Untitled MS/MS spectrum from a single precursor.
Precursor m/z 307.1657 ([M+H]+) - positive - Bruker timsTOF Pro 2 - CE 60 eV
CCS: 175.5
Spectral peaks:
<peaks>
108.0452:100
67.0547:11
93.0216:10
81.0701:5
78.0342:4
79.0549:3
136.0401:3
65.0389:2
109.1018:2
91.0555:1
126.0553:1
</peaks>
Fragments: 108.0452 C6H6NO+, 93.0216 C5H3NO+, 81.0701 C6H9+, 78.0342 C5H4N+, 67.0547 C5H7+
Formula: C16H22N2O4
Smiles: COc1ccnc(C(=O)NCC(C(=O)O)C2CCCCC2)c1
Name: 2-cyclohexyl-3-[(4-methoxypyridin-2-yl)formamido]propanoic acid
